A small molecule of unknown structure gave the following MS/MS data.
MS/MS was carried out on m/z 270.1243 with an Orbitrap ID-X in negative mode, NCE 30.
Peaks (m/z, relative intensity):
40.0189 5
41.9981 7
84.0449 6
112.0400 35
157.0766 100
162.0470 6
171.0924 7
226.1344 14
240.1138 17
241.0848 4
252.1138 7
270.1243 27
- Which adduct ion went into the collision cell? [M-H]-
- Assigned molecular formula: C15H17N3O2
- Structure, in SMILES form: Cc1ccc(-c2cc(C(=O)NC3(CO)CC3)[nH]n2)cc1
